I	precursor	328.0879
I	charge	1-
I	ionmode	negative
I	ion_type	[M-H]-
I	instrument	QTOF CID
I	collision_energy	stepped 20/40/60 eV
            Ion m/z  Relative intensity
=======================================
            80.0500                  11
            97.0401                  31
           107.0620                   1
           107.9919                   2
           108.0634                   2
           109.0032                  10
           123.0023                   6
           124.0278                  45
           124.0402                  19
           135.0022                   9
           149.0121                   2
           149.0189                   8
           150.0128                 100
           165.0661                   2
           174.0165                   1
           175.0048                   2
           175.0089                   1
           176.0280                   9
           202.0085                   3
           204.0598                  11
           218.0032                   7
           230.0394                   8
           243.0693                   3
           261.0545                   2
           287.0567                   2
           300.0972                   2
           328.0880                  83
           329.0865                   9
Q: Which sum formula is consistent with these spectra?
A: C15H15N5O2S
Q: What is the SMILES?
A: Cc1nocc1NC(=O)C1CCCN1c1ncnc2sccc12
